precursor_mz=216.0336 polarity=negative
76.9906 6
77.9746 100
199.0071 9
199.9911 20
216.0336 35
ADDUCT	[M-H]-
CANDIDATE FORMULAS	C11H8ClN3 (+0.9 ppm), C6H13F2NOS2 (+1.0 ppm), C7H9FN3O2P (-3.5 ppm), C8H9ClFN3O (-4.3 ppm), C5H9F2NO6 (+5.0 ppm); 8 CHNOPSFCl formulas within 5 ppm
FORMULA	C7H9FN3O2P
FRAGMENTS	199.0071 C7H5FN2O2P-, 76.9906 H2N2OP-
NAME	Flurofamide
SMILES	NP(N)(=O)NC(=O)c1ccc(F)cc1
INSTRUMENT	Orbitrap ID-X
COLLISION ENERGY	NCE 15
